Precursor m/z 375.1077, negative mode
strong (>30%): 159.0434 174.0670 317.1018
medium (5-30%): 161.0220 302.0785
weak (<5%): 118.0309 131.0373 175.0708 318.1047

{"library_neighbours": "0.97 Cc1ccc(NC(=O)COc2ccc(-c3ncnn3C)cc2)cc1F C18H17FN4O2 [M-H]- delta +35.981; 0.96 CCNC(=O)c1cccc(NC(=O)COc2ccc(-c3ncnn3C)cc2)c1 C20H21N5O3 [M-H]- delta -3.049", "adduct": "[M-H]-", "formula": "C18H15F3N4O2", "rdbe": "12", "smiles": "Cn1ncnc1-c1ccc(OCC(=O)Nc2cccc(C(F)(F)F)c2)cc1", "instrument": "Bruker timsTOF Pro 2", "collision_energy": "40 eV", "ccs": "199.4"}
